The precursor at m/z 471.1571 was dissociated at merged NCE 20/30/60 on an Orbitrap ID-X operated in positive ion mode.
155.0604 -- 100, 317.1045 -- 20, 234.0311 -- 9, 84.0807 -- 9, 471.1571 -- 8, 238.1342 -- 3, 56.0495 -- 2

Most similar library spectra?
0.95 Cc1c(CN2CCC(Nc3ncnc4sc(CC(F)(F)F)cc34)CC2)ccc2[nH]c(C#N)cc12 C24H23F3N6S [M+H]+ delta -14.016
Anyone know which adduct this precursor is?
[M+H]+
Chemical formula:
C23H21F3N6S
Any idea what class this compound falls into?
Thienopyrimidines
What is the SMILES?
c1(C#N)cc2cc(CN3CCC(Nc4ncnc5sc(CC(F)(F)F)cc45)CC3)ccc2[nH]1
